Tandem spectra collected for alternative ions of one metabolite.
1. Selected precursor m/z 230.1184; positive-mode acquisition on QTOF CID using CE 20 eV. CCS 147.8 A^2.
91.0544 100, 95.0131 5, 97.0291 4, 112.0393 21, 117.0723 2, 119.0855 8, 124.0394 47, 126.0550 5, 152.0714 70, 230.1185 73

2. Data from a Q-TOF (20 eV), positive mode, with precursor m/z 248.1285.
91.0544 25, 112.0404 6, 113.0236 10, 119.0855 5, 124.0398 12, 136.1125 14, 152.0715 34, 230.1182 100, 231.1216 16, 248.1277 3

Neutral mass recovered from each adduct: 247.1217 from 230.1184 as [M+H-H2O]+, 247.1212 from 248.1285 as [M+H]+.
Q: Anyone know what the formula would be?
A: C14H17NO3
Q: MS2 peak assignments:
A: from the [M+H]+ precursor, 230.1182 C14H16NO2+, 152.0715 C8H10NO2+, 136.1125 C9H14N+, 124.0398 C6H6NO2+, 91.0544 C7H7+
Q: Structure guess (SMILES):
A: O=C(O)C1CC1C(=O)NCCCc1ccccc1
